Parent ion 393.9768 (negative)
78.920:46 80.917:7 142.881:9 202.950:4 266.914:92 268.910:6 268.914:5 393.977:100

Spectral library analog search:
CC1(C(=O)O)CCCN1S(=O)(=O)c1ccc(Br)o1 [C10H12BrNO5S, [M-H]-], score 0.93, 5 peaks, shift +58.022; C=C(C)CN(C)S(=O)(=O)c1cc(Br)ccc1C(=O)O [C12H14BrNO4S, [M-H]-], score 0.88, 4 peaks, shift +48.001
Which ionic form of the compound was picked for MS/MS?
[M-H]-
Proposed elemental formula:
C13H15BrFNO5S
Fragmentation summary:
266.914 C7H5BrFO3S-; 78.920 Br-
Identity:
(2S,5S)-1-(6-bromo-2-fluoro-3-methoxybenzenesulfonyl)-5-methylpyrrolidine-2-carboxylic acid
Any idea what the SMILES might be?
COc1ccc(Br)c(S(=O)(=O)N2C(C)CCC2C(=O)O)c1F
Instrument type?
Bruker timsTOF Pro 2
Which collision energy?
20 eV
CCS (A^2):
170.7
